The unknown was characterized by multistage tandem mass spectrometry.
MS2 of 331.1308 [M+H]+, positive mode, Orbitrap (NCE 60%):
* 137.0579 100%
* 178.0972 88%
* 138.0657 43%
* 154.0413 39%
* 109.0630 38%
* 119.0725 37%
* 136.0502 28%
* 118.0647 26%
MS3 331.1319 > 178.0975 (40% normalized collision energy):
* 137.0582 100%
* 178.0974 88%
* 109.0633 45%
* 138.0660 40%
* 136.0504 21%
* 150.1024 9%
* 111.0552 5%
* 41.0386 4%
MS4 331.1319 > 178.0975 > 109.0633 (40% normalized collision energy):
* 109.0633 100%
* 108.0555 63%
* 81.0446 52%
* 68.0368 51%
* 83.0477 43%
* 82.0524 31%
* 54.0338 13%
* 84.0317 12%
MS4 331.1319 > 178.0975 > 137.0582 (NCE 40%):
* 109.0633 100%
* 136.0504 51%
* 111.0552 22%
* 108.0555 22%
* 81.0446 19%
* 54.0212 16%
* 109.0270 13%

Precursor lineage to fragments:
C17H20ClN4O+ -(C8H8ClN)-> C9H12N3O+ -(C4H5O)-> C5H7N3+
C17H20ClN4O+ -(C8H8ClN)-> C9H12N3O+ -(C3H5)-> C6H7N3O+
Formula: C17H19ClN4O
Name: 3-[4-(2-chlorophenyl)piperazin-1-yl]-1-cyclopropyl-1,2-dihydropyrazin-2-one
Smiles: O=c1c(N2CCN(c3ccccc3Cl)CC2)nccn1C1CC1
